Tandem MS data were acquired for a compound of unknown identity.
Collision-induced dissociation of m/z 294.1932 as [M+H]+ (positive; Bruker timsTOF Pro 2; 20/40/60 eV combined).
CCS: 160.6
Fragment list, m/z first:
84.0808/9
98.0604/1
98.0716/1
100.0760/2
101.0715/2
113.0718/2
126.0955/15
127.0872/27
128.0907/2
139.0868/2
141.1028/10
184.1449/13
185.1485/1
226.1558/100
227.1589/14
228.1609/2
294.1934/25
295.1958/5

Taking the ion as [M+H]+, the neutral mass is 294.1932 - 1.0073 = 293.1859 Da.
The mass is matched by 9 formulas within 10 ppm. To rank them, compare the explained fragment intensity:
C14H23N5O2 +2.6 ppm, 82%
C11H24FN5O3 -1.3 ppm, 81%
C9H24ClN9 +5.5 ppm, 80%
Formula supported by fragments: C14H23N5O2, +2.6 ppm, RDBE 6.
Peak-by-peak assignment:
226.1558 C11H20N3O2+, loss of C3H4N2
184.1449 C9H18N3O+, loss of C5H6N2O
141.1028 C7H13N2O+, loss of C7H11N3O
127.0872 C6H11N2O+, loss of C8H13N3O
84.0808 C5H10N+, loss of C9H14N4O2
Structural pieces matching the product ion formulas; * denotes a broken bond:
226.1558 *CC(C)NC(=O)N1CCCN(C(C)=O)CC1
184.1449 *CC(C)NC(=O)N1CCCN(*)CC1
141.1028 *N1CCCN(C(C)=O)CC1
Compound: 4-acetyl-N-[1-(1H-imidazol-1-yl)propan-2-yl]-1,4-diazepane-1-carboxamide. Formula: C14H23N5O2. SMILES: CC(=O)N1CCCN(C(=O)NC(C)Cn2ccnc2)CC1.
